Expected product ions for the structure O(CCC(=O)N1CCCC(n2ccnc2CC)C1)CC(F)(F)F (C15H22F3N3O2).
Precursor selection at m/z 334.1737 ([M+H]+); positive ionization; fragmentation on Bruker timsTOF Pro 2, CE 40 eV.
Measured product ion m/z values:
ion 84.081: 1.000 C5H10N+; ion 97.077: 0.041 C5H9N2+; ion 110.061: 0.054; ion 113.022: 0.047 C3H4F3O+; ion 138.092: 0.124; ion 155.032: 0.025 C5H6F3O2+; ion 238.105: 0.082 C10H15F3NO2+
CCS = 168.8
